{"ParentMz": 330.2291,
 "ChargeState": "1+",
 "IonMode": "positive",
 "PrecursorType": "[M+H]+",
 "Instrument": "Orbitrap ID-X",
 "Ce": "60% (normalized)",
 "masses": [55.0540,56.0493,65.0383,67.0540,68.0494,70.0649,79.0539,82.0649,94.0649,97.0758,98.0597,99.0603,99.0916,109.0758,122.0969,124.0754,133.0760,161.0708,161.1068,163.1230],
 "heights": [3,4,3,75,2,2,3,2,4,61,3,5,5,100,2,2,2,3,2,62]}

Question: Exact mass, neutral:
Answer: 329.2216
Question: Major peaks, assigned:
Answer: 163.1230 C10H15N2+; 109.0758 C6H9N2+; 99.0916 C5H11N2+; 97.0758 C5H9N2+; 94.0649 C6H8N+; 67.0540 C5H7+; 56.0493 C3H6N+
Question: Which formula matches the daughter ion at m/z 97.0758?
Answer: C5H9N2+
Question: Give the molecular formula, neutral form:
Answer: C18H27N5O
Question: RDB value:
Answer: 8
Question: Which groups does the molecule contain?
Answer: tertiary amine; piperidine; pyrazole
Question: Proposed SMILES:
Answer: Cc1noc(C2CCN(Cc3cn(C)nc3C3CCCC3)CC2)n1
